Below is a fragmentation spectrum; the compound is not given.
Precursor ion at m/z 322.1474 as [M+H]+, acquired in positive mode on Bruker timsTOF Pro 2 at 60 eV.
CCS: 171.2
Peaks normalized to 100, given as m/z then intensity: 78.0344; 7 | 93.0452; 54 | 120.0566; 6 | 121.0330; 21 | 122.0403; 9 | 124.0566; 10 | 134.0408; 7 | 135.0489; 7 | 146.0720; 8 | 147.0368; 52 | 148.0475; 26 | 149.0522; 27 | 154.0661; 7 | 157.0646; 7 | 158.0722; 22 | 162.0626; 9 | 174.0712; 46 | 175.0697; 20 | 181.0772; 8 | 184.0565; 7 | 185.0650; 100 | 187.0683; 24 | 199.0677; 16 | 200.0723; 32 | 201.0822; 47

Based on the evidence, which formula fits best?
C18H16FN5
SMILES:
N#Cc1c(F)cccc1N1CCC(c2nnc3ccccn23)CC1
Which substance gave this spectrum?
2-fluoro-6-(4-{[1,2,4]triazolo[4,3-a]pyridin-3-yl}piperidin-1-yl)benzonitrile
